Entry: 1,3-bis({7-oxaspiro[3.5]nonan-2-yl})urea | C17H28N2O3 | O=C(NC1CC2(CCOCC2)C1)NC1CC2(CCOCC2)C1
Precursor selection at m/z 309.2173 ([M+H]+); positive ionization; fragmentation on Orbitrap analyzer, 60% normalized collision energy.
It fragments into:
43.0177;5 <C2H3O+>
55.0540;17 <C4H7+>
56.0492;12 <C3H6N+>
61.0393;6 <CH5N2O+>
67.0539;16 <C5H7+>
79.0538;48 <C6H7+>
81.0695;100 <C6H9+>
83.0488;7 <C5H7O+>
91.0538;14 <C7H7+>
95.0851;13 <C7H11+>
105.0693;5 <C8H9+>
107.0851;15 <C8H11+>
